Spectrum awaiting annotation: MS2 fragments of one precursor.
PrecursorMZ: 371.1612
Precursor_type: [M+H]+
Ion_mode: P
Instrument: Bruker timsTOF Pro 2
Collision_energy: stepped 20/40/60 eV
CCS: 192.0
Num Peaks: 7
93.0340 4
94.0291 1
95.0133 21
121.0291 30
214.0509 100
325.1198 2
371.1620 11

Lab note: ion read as [M+H]+, so M = 371.1612 - 1.0073 = 370.1539 Da.
Accurate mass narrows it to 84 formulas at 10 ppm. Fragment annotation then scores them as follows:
C17H23FN2O6 -0.2 ppm, 100%
C13H22N8O3S +1.0 ppm, 100%
C20H22N2O5 +2.8 ppm, 100%
Candidate C20H22N2O5 preferred (+2.8 ppm, RDBE 11); candidates such as C17H23FN2O6 achieve the same coverage only with more heteroatom kinds.
Going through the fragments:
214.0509 C12H8NO3+, loss of C8H15NO2
121.0291 C7H5O2+, loss of C13H18N2O3
95.0133 C5H3O2+, loss of C15H20N2O3
93.0340 C6H5O+, loss of C14H18N2O4
Give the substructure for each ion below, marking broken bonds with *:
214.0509 *C(=O)c1ccc(NC(=O)c2ccco2)cc1
95.0133 *C(=O)c1ccco1
So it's CCOC(=O)C1CCCN(C(=O)c2ccc(NC(=O)c3ccco3)cc2)C1, which fits C20H22N2O5.
